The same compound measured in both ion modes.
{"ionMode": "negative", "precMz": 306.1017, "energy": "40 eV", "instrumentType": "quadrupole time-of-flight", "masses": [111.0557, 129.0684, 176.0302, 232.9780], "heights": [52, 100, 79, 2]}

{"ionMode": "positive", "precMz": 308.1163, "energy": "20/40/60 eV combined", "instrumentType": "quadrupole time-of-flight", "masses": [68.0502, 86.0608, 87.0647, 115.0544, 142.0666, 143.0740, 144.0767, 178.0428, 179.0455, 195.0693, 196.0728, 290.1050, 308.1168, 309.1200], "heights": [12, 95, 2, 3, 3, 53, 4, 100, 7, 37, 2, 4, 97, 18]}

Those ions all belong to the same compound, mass 307.1090 from 306.1017 as [M-H]-; 307.1090 from 308.1163 as [M+H]+.
FORMULA: C15H18ClN3O2
FRAGMENTS: from the [M+H]+ precursor, 195.0693 C10H12ClN2+; 178.0428 C10H9ClN+; 143.0740 C10H9N+; 86.0608 C4H8NO+; 68.0502 C4H6N+
SMILES: O=C(NCCc1c[nH]c2ccc(Cl)cc12)C1CC(O)CN1
NAME: N-[2-(5-chloro-1H-indol-3-yl)ethyl]-4-hydroxypyrrolidine-2-carboxamide
